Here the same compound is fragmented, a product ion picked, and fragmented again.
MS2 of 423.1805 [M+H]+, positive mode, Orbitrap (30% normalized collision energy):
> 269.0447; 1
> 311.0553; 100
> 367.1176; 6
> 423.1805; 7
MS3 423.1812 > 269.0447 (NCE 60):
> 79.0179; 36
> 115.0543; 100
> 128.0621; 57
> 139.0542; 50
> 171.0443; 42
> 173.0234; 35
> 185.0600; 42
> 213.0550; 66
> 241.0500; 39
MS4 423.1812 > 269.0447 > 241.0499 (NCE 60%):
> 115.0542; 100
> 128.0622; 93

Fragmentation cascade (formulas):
C25H27O6+ -(C10H18O)-> C15H9O5+ -(CO)-> C14H9O4+
1. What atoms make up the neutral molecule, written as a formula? C25H26O6
2. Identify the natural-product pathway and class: Shikimates and Phenylpropanoids > Flavonoids
3. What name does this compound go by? Mulberrin
4. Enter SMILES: CC(C)=CCc1c(-c2ccc(O)cc2O)oc2c(CC=C(C)C)c(O)cc(O)c2c1=O
